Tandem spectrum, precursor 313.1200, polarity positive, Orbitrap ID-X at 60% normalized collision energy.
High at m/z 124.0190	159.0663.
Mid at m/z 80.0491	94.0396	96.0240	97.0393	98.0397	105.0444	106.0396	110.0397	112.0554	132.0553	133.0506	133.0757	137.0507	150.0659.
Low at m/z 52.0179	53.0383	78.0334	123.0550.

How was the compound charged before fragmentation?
[M+H]+
Exact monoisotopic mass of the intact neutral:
312.1135
Elemental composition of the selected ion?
C15H14FN6O+
Seeing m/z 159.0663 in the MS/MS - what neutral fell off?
C7H7FN2O
Formula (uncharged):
C15H13FN6O
How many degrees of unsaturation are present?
12
Molecular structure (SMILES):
C(#N)c1nccnc1N1CC(N(C)C(=O)c2ccncc2F)C1
